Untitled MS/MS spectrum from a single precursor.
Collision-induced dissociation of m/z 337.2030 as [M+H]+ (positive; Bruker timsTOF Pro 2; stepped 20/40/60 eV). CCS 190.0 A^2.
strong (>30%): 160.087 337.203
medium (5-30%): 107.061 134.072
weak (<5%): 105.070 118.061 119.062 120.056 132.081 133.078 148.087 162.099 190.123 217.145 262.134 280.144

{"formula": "C20H24N4O", "smiles": "Cc1cc(C)n2cc(CN3CC(C)OC(c4ccccc4)C3)nc2n1", "name": "4-({5,7-dimethylimidazo[1,2-a]pyrimidin-2-yl}methyl)-2-methyl-6-phenylmorpholine"}
